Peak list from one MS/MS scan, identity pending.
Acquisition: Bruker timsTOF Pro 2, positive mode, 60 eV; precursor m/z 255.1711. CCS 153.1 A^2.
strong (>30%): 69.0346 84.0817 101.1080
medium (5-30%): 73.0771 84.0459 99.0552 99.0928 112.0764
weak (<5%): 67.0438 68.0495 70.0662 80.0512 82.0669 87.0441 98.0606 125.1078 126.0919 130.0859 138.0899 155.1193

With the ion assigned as [M+H]+, the free molecule has mass 255.1711 - 1.0073 = 254.1638.
For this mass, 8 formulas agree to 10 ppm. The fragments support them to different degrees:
C13H22N2O3 +3.1 ppm, 97%
C11H24F2N2S +3.9 ppm, 64%
C11H19FN6 -6.7 ppm, 69%
C7H23N6O2P +7.1 ppm, 66%
m/z 69.0346 cannot arise from C11H19FN6, but from C13H22N2O3 it is readily C4H5O+.
C13H22N2O3 was retained as the molecular formula: +3.1 ppm, RDBE 4, best fragment agreement.
Fragment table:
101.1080 C5H13N2+, loss of C8H10O3
99.0928 C5H11N2+, loss of C8H12O3
84.0817 C5H10N+, loss of C8H13NO3
84.0459 C4H6NO+, loss of C9H17NO2
69.0346 C4H5O+, loss of C9H18N2O2
Bond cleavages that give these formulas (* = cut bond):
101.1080 *N1CCCN(*)CC1
99.0928 *N1CCCN(*)CC1
84.0459 *N(*)C(=O)C1CC1
69.0346 *C(=O)C1CC1
ID: COCCC(=O)N1CCCN(C(=O)C2CC2)CC1  FORMULA: C13H22N2O3
